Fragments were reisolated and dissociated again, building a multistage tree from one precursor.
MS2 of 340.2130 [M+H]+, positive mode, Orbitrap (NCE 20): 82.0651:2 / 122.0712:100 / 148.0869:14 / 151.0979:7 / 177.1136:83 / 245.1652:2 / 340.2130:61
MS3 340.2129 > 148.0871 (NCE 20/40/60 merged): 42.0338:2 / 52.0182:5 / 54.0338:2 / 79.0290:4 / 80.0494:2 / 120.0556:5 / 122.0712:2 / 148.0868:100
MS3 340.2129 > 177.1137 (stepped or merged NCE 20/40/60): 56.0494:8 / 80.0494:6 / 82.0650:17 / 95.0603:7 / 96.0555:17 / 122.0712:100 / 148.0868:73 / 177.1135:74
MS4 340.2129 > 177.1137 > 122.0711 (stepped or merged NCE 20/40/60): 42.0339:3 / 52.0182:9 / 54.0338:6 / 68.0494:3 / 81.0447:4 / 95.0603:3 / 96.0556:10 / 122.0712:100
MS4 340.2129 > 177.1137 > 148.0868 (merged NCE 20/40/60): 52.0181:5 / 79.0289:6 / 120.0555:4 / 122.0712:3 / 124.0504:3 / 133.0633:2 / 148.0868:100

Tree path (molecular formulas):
C19H26N5O+ -(C11H16N2O)-> C8H10N3+
C19H26N5O+ -(C10H13NO)-> C9H13N4+ -(C3H5N)-> C6H8N3+
C19H26N5O+ -(C10H13NO)-> C9H13N4+ -(CH3N)-> C8H10N3+
Elemental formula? C19H25N5O. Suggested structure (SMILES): Cc1cc(C)c(NC(=O)CN2CCN(c3cccnn3)CC2)c(C)c1.
